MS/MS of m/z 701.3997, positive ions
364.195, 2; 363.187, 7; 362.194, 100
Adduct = [2M+Na]+
Formula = C19H25N5O
Fragments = 362.194 C19H25N5NaO+
Rdbe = 10
Instrument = Bruker timsTOF Pro 2
Collision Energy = 20 eV
Ccs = 252.8
